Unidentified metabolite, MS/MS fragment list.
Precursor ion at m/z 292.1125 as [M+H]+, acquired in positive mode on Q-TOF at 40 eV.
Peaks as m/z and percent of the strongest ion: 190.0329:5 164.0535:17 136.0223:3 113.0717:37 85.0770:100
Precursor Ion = C14H18N3O2S+
Formula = C14H17N3O2S
Groups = amide, lactam, tertiary amine, thioether, benzene ring, piperazine
Smiles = O=C1CN(CC(=O)N2CCSc3ccccc32)CCN1
Name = 4-[2-(3,4-dihydro-2H-1,4-benzothiazin-4-yl)-2-oxoethyl]piperazin-2-one
